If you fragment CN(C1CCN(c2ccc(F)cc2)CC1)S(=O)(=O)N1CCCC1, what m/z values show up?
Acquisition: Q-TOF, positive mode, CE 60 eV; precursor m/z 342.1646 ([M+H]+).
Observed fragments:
productMz <- c(95.029, 97.045, 109.045, 122.041, 124.056, 136.056, 148.056, 150.072, 162.072, 163.079, 176.087, 178.103)
height <- c(0.46, 0.08, 0.15, 1.00, 0.74, 0.23, 0.16, 0.38, 0.19, 0.13, 0.18, 0.25)
assignment <- c("C6H4F+", "C6H6F+", "C7H6F+", "C7H5FN+", "C7H7FN+", "C8H7FN+", "C9H7FN+", "C9H9FN+", "C10H9FN+", NA, "C11H11FN+", "C11H13FN+")
Collision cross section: 174.1
